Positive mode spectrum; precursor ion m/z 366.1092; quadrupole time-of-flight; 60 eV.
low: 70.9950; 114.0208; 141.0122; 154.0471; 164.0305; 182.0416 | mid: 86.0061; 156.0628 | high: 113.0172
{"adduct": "[M+H]+", "formula": "C17H17F2N3O2S", "precursor_ion": "C17H18F2N3O2S+", "groups": "amide, benzene ring, thiazole, aryl fluoride", "smiles": "CC(C)C(=O)Nc1nc(CC(=O)N2CCc3c(F)cc(F)cc32)cs1"}
